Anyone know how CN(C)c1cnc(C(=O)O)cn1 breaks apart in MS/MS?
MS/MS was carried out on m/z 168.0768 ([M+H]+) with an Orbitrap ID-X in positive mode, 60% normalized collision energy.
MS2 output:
big peaks, > 30 %: 80.0365, 95.0600 | mid-size peaks, 5–30 %: 42.0337 | small peaks, ≤ 5 %: 54.0336, 68.0491, 53.0258
